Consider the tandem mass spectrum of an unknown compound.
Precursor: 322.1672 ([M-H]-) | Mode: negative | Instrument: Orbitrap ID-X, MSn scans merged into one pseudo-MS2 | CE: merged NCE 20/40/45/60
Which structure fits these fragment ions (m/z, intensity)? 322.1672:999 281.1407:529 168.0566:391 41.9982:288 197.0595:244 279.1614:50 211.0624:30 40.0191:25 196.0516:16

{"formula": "C18H21N5O", "smiles": "Cc1nnc(-c2nnc(NCC3CCCCC3)c3ccccc23)o1", "name": "N-(CYCLOHEXYLMETHYL)-4-(5-METHYL-1,3,4-OXADIAZOL-2-YL)PHTHALAZIN-1-AMINE"}
